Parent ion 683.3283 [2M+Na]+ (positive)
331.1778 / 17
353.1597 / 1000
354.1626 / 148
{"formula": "C17H22N4O3", "precursor_ion": "C34H44N8NaO6+", "instrument": "Bruker timsTOF Pro 2", "collision_energy": "40 eV", "ccs": "250.8"}
